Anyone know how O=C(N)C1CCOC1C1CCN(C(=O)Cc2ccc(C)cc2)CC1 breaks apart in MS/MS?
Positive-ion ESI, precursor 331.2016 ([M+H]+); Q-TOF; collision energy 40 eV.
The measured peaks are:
strong (>30%): 105.070 [C8H9+] 182.118 [C10H16NO2+] 199.145 [C10H19N2O2+]
medium (5-30%): 96.081 [C6H10N+] 137.096 [C9H13O+] 152.107 [C9H14NO+] 153.092 [C9H13O2+] 164.108 [C10H14NO+] 170.118 [C9H16NO2+]
